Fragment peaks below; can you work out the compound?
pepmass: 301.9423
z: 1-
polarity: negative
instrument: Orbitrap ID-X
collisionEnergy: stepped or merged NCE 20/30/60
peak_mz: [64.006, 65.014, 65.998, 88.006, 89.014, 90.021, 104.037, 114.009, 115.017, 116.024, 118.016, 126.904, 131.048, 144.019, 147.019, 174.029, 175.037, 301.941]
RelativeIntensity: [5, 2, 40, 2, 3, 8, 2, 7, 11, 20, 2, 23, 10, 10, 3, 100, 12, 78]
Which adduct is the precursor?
[M-H]-
Assigned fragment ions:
174.029 C8H4N3O2-, 126.904 I-, 116.024 C6H2N3-
How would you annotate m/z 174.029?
C8H4N3O2-
Losses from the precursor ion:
HI (hydrogen iodide) to 174.029
Marker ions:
126.904 = iodide
Molecular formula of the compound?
C8H6IN3O2
Count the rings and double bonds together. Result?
7
Which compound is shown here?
METHYL 3-IODO-1H-PYRAZOLO[3,4-B]PYRIDINE-5-CARBOXYLATE
Please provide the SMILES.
COC(=O)c1cnc2n[nH]c(I)c2c1
